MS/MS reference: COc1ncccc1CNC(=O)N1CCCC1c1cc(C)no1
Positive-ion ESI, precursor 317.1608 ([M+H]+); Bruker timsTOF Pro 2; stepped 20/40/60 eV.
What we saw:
<masses>65.0389 70.0653 78.0339 82.0289 92.0497 94.0654 108.0812 110.0604 122.0606 124.0740 136.0763 153.1030 165.0667 179.0822 300.1341 317.1611</masses>
<heights>38 75 28 79 685 128 31 57 999 31 23 26 30 119 40 136</heights>
<ann>"" "C4H8N+" "C5H4N+" "C4H4NO+" "C6H6N+" "C6H8N+" "C7H10N+" "C6H8NO+" "C7H8NO+" "" "C8H10NO+" "C8H13N2O+" "C8H9N2O2+" "C9H11N2O2+" "C16H18N3O3+" "C16H21N4O3+"</ann>
CCS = 172.4
